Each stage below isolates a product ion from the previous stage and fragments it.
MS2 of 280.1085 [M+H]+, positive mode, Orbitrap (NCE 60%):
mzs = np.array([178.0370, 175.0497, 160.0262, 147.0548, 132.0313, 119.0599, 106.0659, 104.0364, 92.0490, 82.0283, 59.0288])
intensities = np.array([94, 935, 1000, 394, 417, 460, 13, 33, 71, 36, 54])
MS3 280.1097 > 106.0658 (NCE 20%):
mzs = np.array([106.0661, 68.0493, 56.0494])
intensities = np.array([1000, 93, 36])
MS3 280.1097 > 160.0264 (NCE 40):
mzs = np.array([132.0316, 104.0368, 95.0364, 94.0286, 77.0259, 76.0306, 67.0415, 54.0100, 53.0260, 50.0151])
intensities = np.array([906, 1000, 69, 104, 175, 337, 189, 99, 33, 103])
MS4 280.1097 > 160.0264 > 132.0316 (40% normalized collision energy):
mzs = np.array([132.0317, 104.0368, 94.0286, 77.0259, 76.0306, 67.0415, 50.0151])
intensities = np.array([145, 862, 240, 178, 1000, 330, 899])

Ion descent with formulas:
C13H15FN3O3+ -(C9H6N2O2)-> C4H9FNO+
C13H15FN3O3+ -(C5H11FNO)-> C8H4N2O2+ -(CO)-> C7H4N2O+
Formula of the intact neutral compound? C13H14FN3O3. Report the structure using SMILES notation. COc1cccc2c(C(=O)N3CC(F)(CO)C3)cnn12. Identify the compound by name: (3-fluoro-1-{7-methoxypyrazolo[1,5-a]pyridine-3-carbonyl}azetidin-3-yl)methanol.
